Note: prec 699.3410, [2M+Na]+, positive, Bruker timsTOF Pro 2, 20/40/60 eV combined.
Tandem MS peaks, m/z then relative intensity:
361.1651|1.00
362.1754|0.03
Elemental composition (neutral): C19H22N4O2
Top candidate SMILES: Cc1nn(C)cc1C1OCCC1NCc1ncc(-c2ccccc2)o1
Common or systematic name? (2R,3S)-2-(1,3-dimethyl-1H-pyrazol-4-yl)-N-[(5-phenyl-1,3-oxazol-2-yl)methyl]oxolan-3-amine
